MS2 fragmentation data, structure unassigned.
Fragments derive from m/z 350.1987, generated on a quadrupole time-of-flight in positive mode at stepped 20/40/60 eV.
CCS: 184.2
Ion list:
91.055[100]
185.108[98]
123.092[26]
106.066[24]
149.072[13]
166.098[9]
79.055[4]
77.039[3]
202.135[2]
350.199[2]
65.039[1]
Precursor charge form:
[M+H]+
Neutral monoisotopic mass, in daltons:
349.1903
What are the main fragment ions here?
185.108 C12H13N2+, 166.098 C8H12N3O+, 149.072 C8H9N2O+, 123.092 C7H11N2+, 106.066 C7H8N+, 91.055 C7H7+, 79.055 C6H7+
Loss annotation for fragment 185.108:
C8H11N3O
Predicted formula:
C20H23N5O
Equivalents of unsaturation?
12
What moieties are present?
urea, benzene ring, pyridine, pyrazole
Structure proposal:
c1c(C(C)NC(=O)NCc2cccc(C)n2)cnn1Cc1ccccc1
